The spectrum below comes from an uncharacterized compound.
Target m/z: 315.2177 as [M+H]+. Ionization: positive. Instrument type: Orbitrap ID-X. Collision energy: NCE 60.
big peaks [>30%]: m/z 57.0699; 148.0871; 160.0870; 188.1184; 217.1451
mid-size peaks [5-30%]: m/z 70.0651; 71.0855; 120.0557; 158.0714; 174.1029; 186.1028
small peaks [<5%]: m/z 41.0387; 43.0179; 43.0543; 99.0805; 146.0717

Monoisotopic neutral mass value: 314.2107. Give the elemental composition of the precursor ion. C18H27N4O+. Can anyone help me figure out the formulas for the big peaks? 188.1184 C11H14N3+, 160.0870 C9H10N3+, 57.0699 C4H9+. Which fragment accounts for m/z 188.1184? C11H14N3+. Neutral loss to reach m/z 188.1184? C7H13NO. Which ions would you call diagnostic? 70.0651 = pyrrolinium (proline/pyrrolidine immonium), 57.0699 = butyl cation. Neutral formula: C18H26N4O. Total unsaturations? 8. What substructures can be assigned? amide; pyridine; pyrrolidine; imidazole. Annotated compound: 1-(3-{3-ETHYL-3H-IMIDAZO[4,5-B]PYRIDIN-2-YL}PYRROLIDIN-1-YL)-3,3-DIMETHYLBUTAN-1-ONE. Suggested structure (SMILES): C(C(=O)N1CCC(c2nc3cccnc3n2CC)C1)C(C)(C)C.
